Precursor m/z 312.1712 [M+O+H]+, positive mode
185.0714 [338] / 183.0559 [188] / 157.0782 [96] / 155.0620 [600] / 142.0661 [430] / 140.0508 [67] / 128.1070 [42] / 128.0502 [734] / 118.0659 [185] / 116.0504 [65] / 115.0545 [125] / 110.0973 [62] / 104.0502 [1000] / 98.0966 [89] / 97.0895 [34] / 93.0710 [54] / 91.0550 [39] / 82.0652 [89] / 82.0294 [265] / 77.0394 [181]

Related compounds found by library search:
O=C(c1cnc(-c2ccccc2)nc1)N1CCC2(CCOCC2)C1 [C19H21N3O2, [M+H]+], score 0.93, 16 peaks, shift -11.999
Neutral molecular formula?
C18H21N3O
Key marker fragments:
77.0394 = phenyl
Library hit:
1-[1-(2-methyl-6-phenylpyridine-3-carbonyl)pyrrolidin-3-yl]methanamine
Structure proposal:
Cc1nc(-c2ccccc2)ccc1C(=O)N1CCC(CN)C1
Instrument:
Bruker timsTOF Pro 2
CE:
60 eV
Collision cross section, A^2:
178.0
